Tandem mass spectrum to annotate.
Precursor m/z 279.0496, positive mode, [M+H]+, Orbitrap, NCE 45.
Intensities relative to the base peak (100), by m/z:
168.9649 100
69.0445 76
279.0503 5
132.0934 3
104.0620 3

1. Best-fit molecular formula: C13H15BrN2
2. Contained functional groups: benzene ring; imidazole; aryl bromide
3. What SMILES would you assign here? Brc1ccc(CCCCn2ccnc2)cc1
4. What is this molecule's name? Heme Oxygenase-1-IN-1
